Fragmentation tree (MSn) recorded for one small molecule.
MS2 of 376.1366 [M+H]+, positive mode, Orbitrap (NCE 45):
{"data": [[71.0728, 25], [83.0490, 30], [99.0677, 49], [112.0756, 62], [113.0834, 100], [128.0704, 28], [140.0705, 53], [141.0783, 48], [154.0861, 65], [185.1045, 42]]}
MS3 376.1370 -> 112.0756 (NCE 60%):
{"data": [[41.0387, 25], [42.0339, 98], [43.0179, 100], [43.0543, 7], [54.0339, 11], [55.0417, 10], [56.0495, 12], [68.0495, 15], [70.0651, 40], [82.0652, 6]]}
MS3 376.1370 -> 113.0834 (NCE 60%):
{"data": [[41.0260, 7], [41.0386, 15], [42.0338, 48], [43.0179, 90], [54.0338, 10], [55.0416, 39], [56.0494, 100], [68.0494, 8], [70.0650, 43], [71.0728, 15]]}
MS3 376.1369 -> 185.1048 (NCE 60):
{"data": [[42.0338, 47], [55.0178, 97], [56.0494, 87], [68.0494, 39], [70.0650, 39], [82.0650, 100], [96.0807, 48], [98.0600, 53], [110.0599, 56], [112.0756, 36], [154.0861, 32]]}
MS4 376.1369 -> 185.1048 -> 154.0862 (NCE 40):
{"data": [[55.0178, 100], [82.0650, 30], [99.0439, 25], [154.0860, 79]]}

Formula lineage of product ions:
C17H21F3NO5+ -(C11H11F3O4)-> C6H10NO+
C17H21F3NO5+ -(C11H10F3O4)-> C6H11NO+
C17H21F3NO5+ -(C8H6F3O2)-> C9H15NO3+ -(CH3O)-> C8H12NO2+
formula: C17H20F3NO5
smiles: O=C(COc1ccccc1OCC(F)(F)F)N1CCOCC12CCOC2
